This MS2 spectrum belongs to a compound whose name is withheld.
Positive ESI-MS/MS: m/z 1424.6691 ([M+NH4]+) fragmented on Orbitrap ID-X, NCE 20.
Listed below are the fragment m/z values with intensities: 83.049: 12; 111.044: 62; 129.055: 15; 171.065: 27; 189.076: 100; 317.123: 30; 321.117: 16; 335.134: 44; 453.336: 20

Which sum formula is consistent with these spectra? C66H102O32. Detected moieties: carboxylic acid, ester, aldehyde, alcohol, glycoside. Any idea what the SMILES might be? CC(=O)OC1C(C)OC(OC(=O)C23CCC(C)(C)CC2C2=CCC4C5(C)CCC(OC6OC(C(=O)O)C(O)C(O)C6OC6OC(CO)C(O)C(O)C6O)C(C)(C=O)C5CCC4(C)C2(C)CC3)C(OC2OC(C)C(OC3OCC(O)C(O)C3O)C(O)C2O)C1OC1OC(CO)C(O)C1O. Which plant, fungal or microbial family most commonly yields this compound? Caryophyllaceae.
